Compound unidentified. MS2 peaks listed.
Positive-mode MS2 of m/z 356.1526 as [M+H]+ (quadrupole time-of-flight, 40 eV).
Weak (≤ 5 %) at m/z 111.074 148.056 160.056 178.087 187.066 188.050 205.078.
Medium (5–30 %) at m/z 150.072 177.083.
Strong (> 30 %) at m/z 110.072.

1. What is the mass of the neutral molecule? 355.1445
2. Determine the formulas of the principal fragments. 205.078 C11H10FN2O+, 177.083 C10H10FN2+, 150.072 C9H9FN+
3. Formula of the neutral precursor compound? C18H18FN5O2
4. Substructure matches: amide, benzene ring, indole, pyrazole, aryl fluoride
5. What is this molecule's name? N-[3-(6-fluoro-1H-indol-3-yl)-1-oxo-1-{1H,2H,3H-pyrazolo[1,5-a]imidazol-1-yl}propan-2-yl]acetamide
6. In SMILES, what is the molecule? c1cnn2c1N(C(=O)C(Cc1c[nH]c3cc(F)ccc13)NC(C)=O)CC2
